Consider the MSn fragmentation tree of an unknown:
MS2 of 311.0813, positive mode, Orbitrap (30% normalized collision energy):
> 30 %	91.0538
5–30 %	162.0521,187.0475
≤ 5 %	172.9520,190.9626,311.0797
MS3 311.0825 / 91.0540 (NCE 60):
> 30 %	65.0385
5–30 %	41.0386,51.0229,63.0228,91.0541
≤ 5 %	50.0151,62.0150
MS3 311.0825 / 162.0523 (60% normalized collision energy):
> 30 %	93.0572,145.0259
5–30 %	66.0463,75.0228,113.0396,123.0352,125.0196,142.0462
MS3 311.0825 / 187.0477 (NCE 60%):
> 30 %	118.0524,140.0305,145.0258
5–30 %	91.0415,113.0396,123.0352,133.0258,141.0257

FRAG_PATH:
C15H14F3N2S+, minus C8H7F3N2S gives C7H7+
C15H14F3N2S+, minus C8H7NS gives C7H7F3N+
adduct	[M+H]+
formula	C15H13F3N2S
smiles	FC(F)(F)c1cccc(NC(=S)NCc2ccccc2)c1
name	N-benzyl-N'-[3-(trifluoromethyl)phenyl]thiourea
